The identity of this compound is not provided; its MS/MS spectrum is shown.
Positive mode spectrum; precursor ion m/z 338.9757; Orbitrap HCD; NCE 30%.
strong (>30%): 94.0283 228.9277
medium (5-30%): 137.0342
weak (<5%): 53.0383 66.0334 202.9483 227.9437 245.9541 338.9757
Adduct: [M+H]+
Formula: C14H8Cl2N2O2S
Smiles: O=C(NN=Cc1ccoc1)c1sc2cccc(Cl)c2c1Cl
